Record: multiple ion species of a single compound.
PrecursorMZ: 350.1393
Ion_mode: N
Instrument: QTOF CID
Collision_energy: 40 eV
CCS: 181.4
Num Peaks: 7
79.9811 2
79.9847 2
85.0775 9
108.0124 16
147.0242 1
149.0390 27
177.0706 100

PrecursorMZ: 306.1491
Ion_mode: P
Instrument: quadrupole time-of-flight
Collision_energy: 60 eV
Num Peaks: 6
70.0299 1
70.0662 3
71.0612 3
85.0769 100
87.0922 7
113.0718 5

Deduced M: 305.1411 from 350.1393 as [M+HCOO]-; 305.1418 from 306.1491 as [M+H]+.
- Which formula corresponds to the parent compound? C12H23N3O4S
- Top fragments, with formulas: from the [M+H]+ precursor, 113.0718 C5H9N2O+, 87.0922 C4H11N2+, 85.0769 C4H9N2+
- Annotation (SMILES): CCS(=O)(=O)N1CCN(C(=O)NC2CCOCC2)CC1
